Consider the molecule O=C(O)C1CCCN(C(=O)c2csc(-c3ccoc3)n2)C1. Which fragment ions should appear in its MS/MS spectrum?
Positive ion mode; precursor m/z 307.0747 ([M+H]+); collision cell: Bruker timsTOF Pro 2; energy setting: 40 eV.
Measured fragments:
masses = [106.0294, 150.0014, 177.9962, 196.0065];
heights = [0.08, 0.18, 1.00, 0.02];
label = ["", "C7H4NOS+", "C8H4NO2S+", "C8H6NO3S+"]
CCS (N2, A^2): 163.8
